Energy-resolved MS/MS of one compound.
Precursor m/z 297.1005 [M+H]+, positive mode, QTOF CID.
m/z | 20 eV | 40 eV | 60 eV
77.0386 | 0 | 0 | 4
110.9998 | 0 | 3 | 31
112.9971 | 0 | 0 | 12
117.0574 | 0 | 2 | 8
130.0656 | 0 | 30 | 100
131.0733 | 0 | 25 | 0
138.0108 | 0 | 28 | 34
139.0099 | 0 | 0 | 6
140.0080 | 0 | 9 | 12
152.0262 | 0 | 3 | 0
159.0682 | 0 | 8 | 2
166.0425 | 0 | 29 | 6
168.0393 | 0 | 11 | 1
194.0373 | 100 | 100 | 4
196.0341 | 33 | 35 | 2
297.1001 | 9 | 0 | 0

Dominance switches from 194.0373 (C10H9ClNO+) to 130.0656 (C9H8N+) across the collision energy range.
What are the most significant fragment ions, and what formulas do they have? 194.0373 C10H9ClNO+, 166.0425 C9H9ClN+, 138.0108 C7H5ClN+, 131.0733 C9H9N+, 130.0656 C9H8N+, 110.9998 C6H4Cl+
From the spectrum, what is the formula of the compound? C14H17ClN2O3
Proposed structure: c1ccc(Cl)c(N2CC(NC(=O)C(C)(C)O)CC2=O)c1
